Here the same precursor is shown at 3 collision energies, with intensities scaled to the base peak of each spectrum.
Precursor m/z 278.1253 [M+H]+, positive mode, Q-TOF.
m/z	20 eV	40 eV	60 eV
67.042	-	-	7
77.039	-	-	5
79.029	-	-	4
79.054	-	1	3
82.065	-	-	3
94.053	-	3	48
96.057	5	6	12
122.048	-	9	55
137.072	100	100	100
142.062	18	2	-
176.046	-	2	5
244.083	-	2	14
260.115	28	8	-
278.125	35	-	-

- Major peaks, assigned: 260.115 C12H14N5O2+; 244.083 C11H10N5O2+; 142.062 C5H8N3O2+; 137.072 C7H9N2O+; 96.057 C4H6N3+; 94.053 C5H6N2+
- Which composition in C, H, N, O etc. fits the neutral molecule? C12H15N5O3
- Which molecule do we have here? 2-{3-[5-(propan-2-yl)-1H-pyrazole-3-amido]-1H-pyrazol-1-yl}acetic acid
- What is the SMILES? CC(C)c1cc(C(=O)Nc2ccn(CC(=O)O)n2)n[nH]1
